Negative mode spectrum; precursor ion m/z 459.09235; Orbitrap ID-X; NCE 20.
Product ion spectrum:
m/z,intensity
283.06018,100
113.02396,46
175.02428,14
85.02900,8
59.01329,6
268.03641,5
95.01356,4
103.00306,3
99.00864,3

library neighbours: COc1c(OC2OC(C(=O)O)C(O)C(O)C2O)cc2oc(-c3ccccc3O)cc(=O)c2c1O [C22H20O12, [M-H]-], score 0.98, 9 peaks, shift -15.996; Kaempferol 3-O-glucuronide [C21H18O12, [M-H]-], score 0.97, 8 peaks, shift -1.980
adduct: [M-H]-
formula: C22H20O11
class: Flavonoids / Flavonoid glycosides
np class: Shikimates and Phenylpropanoids; Flavonoids
smiles: c12c(O)cc(OC3OC(C(=O)O)C(O)C(O)C3O)c(OC)c1oc(-c1ccccc1)cc2=O
name: Wogonoside
reported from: Scutellaria baicalensis, Scutellaria comosa, Scutellaria scandens, Scutellaria prostrata and others
